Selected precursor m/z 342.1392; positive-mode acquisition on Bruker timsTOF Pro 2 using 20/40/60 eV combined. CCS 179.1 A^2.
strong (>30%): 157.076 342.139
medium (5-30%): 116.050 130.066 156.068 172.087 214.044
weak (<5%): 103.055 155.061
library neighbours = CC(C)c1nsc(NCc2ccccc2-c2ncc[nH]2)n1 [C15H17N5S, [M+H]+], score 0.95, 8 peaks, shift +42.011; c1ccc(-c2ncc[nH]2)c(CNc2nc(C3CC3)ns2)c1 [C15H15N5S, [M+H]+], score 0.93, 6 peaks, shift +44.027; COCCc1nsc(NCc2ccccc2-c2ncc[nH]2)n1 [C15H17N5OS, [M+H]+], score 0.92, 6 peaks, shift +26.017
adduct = [M+H]+
formula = C17H19N5OS
rdbe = 11
smiles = c1ccc(-c2ncc[nH]2)c(CNc2nc(C3CCOCC3)ns2)c1
